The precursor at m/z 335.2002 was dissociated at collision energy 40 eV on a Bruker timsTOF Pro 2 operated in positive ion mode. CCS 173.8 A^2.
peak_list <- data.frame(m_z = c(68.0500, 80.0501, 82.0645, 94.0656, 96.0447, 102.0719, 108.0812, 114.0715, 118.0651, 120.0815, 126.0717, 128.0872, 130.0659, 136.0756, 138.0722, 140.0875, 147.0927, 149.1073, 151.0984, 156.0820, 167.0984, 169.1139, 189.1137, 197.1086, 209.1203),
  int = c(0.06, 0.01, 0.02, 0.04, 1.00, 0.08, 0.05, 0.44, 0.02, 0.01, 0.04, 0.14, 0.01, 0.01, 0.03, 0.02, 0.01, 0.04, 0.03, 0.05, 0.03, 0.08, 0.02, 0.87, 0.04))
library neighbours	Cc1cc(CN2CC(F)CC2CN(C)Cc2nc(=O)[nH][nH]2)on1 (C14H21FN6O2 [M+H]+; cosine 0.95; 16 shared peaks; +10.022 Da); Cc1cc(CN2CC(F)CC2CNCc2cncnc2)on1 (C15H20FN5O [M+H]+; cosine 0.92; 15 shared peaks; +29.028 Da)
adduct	[M+H]+
neutral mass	334.1917
candidate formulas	C18H27ClN4 (+1.5 ppm), C16H23FN6O (+3.5 ppm), C17H32Cl2N2 (-4.0 ppm), C16H31FN2S2 (+5.0 ppm), C17H31ClO4 (+5.5 ppm); 27 CHNOPSFCl formulas within 10 ppm
formula	C16H23FN6O
precursor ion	C16H24FN6O+
fragments	197.1086 C10H14FN2O+; 114.0715 C6H9FN+; 96.0447 C5H6NO+
groups	tertiary amine; pyrrolidine; pyrimidine
smiles	Cc1cc(CN2CC(F)CC2CN(C)Cc2nccc(N)n2)on1
